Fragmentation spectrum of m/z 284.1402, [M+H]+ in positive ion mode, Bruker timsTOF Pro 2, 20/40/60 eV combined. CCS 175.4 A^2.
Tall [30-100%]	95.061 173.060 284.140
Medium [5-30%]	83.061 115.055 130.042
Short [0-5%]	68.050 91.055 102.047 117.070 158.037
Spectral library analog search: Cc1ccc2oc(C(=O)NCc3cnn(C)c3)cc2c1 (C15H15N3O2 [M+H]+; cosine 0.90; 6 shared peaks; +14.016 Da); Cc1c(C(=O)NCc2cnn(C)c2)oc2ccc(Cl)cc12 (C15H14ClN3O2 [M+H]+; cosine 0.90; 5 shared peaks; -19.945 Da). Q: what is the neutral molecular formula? C16H17N3O2. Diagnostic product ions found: 91.055 = benzyl/tropylium. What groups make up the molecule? amide; benzene ring; furan; pyrazole. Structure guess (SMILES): CCc1ccc2occ(C(=O)NCc3ccnn3C)c2c1.
